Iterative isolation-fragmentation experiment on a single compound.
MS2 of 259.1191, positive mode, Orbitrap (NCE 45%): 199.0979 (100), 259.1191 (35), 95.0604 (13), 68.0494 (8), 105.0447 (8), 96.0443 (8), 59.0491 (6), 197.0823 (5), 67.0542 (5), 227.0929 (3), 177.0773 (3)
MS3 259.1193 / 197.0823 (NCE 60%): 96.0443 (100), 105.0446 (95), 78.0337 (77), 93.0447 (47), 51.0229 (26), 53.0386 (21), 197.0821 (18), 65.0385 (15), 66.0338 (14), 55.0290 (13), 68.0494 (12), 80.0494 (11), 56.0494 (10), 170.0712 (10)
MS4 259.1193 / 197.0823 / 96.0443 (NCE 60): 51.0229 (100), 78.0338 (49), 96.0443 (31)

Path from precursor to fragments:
C13H15N4O2+, minus C2H6O2 gives C11H9N4+
ADDUCT	[M+H]+
FORMULA	C13H14N4O2
SMILES	COC(=O)C1CCn2c(nnc2-c2cccnc2)C1
